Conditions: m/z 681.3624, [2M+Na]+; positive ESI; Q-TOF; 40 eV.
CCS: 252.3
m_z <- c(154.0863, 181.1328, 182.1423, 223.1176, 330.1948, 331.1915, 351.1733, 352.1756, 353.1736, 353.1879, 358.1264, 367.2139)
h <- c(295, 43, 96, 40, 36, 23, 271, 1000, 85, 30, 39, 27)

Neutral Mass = 329.1852
Formula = C17H23N5O2
Groups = amide, benzene ring
Smiles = CCCN(CC(=O)Nc1ccccc1C)C(=O)CCn1cncn1
